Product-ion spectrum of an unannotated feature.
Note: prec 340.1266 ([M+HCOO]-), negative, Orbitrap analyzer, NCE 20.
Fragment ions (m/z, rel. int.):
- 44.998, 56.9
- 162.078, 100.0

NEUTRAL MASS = 295.1281
PRECURSOR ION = C13H18N5O6-
FORMULA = C12H17N5O4
RDBE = 7
CLASS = Nucleosides, nucleotides, and analogues > Purine nucleosides
GROUPS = alcohol; imidazole; pyrimidine
SMILES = OCC1OC(n2cnc3c(N(C)C)ncnc32)C(O)C1O
NAME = N6,N6-Dimethyladenosine
